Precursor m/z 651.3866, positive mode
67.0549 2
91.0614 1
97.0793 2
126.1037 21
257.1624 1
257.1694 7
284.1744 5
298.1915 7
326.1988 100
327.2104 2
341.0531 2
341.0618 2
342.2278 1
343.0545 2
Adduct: [2M+H]+
Neutral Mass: 325.1903
Formula: C18H23N5O
Precursor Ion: C36H47N10O2+
Fragments: 326.1988 C18H24N5O+
Smiles: NC1CN(C(=O)CC2CC(c3ccccc3)C2)CC1n1ccnn1
Instrument: Bruker timsTOF Pro 2
Collision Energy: 40 eV
Ccs: 246.0
